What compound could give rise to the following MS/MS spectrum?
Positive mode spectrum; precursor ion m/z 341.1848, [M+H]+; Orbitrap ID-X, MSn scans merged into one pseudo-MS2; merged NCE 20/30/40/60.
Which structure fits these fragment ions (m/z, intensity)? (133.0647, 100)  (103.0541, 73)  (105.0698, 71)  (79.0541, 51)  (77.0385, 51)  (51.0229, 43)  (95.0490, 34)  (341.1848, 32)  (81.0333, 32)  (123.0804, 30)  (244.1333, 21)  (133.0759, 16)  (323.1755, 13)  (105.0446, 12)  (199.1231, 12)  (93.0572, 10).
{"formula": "C20H24N2O3", "smiles": "Cc1cc(C)cc(C(=O)N2CCCC(C(=O)NCc3ccco3)C2)c1", "name": "1-(3,5-DIMETHYLBENZOYL)-N-[(FURAN-2-YL)METHYL]PIPERIDINE-3-CARBOXAMIDE"}
